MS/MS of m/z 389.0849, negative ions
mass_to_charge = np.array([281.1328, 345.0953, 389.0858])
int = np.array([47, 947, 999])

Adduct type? [M-H]-
Possible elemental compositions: C15H22N2O6S2 (+0.6 ppm), C17H24Cl2N2O2S (-3.5 ppm), C19H17F2N2O3P (-5.9 ppm), C15H14F4N4O4 (-7.5 ppm); 184 CHNOPSFCl formulas within 10 ppm
What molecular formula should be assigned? C15H22N2O6S2
What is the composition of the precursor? C15H21N2O6S2-
Peak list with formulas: 345.0953 C14H21N2O4S2-
Proposed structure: CC1CC(C(=O)O)CN(S(=O)(=O)c2ccc(S(=O)(=O)N(C)C)cc2)C1
Instrument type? Bruker timsTOF Pro 2
Energy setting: 20 eV
CCS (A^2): 177.9
